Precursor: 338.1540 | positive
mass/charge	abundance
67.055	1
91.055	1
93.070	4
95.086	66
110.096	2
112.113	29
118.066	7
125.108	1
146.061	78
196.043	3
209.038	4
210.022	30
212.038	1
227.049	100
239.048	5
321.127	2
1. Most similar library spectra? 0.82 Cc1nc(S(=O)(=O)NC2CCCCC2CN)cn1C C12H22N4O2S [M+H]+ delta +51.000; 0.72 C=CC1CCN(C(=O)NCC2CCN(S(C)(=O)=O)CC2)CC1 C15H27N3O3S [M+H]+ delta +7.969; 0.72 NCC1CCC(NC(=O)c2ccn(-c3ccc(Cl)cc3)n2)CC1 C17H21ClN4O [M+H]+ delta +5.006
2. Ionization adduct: [M+H]+
3. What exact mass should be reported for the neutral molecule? 337.1460
4. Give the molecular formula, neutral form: C16H23N3O3S
5. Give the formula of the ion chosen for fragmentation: C16H24N3O3S+
6. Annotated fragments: 227.049 C9H11N2O3S+; 146.061 C9H8NO+; 95.086 C7H11+
7. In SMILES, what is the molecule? NCC1CCCCC1NS(=O)(=O)c1ccc2c(c1)C(=O)NCC2
8. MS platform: Bruker timsTOF Pro 2
9. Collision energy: 40 eV
10. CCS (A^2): 175.8
